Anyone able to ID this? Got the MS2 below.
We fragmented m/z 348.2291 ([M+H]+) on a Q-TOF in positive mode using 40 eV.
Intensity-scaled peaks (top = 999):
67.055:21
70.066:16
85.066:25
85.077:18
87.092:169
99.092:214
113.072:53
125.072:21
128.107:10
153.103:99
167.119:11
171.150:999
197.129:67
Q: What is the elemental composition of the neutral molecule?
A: C19H29N3O3
Q: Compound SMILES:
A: COC(CNC(=O)N1CCN(C2CCOCC2)CC1)c1ccccc1
